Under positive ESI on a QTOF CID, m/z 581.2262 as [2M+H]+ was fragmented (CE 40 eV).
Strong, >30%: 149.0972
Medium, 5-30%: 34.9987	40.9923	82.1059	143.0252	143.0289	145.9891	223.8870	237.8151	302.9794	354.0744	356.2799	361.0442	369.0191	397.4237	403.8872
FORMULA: C15H18N2O2S
SMILES: COc1ccccc1C(C)(C)NC(=O)c1csc(C)n1
